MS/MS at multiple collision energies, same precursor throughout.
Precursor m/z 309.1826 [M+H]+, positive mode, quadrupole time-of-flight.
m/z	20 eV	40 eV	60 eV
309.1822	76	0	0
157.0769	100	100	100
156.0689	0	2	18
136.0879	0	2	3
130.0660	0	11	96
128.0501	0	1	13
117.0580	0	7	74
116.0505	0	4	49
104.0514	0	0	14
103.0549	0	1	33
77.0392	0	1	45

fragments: 157.0769 C10H9N2+, 156.0689 C10H8N2+, 128.0501 C9H6N+, 77.0392 C6H5+
formula: C17H20N6
smiles: Cc1nc2n(n1)CC(NCc1ccn(-c3ccccc3)n1)CC2
